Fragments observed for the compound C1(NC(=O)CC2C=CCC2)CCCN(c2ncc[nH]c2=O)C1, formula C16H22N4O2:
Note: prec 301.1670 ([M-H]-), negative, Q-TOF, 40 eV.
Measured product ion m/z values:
(193.1093,100) [C9H13N4O-] (176.0830,57) [C9H10N3O-] (124.0771,26) [C7H10NO-] (109.0282,15) (301.1676,13) [C16H21N4O2-] (110.0359,13) [C4H4N3O-] (148.0517,12) [C7H6N3O-] (122.0351,8) [C5H4N3O-] (83.0249,5)
Collision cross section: 174.6
